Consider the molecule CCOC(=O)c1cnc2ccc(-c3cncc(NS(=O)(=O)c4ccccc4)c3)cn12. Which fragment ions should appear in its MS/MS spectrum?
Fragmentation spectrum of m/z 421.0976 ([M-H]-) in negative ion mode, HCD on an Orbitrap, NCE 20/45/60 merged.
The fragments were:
> 421.0957 ... 100
> 393.0645 ... 15
> 349.0747 ... 33
> 285.1135 ... 13
> 283.0978 ... 8
> 258.1026 ... 4
> 209.0828 ... 24
> 207.0672 ... 5
